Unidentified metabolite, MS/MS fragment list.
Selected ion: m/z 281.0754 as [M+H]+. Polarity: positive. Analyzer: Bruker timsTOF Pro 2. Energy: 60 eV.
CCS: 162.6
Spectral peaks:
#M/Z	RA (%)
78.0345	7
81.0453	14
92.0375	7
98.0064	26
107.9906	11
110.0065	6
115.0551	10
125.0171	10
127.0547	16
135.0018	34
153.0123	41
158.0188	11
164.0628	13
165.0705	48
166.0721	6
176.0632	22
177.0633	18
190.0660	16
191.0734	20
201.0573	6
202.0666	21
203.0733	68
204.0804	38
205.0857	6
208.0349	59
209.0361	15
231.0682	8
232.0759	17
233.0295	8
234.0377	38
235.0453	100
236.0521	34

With [M+H]+ as the ion type, we get M = 281.0754 - 1.0073 = 280.0681.
Within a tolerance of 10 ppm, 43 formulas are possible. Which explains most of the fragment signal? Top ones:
C13H13FN2O2S -0.2 ppm, 86%
C16H12N2OS +3.9 ppm, 94%
C8H13F5N2OS +4.5 ppm, 63%
C8H16N4O3S2 +6.2 ppm, 75%
C13H10F2N2O3 +7.8 ppm, 64%
Formula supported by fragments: C16H12N2OS, +3.9 ppm, RDBE 12.
Which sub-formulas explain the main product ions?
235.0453 C15H9NS+, loss of CH4NO
234.0377 C15H8NS+, loss of CH5NO
158.0188 C10H6S+, loss of C6H7N2O
153.0123 C6H5N2OS+, loss of C10H8
135.0018 C6H3N2S+, loss of C10H10O
127.0547 C10H7+, loss of C6H6N2OS
107.9906 C5H2NS+, loss of C11H11NO
The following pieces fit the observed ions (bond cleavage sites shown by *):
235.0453 *c1cccnc1Sc1ccc2ccccc2c1
234.0377 *c1cccnc1Sc1ccc2ccccc2c1
158.0188 *Sc1ccc2ccccc2c1
153.0123 *Sc1ncccc1C(N)=O
ID: c1ccc(C(N)=O)c(Sc2ccc3ccccc3c2)n1  FORMULA: C16H12N2OS
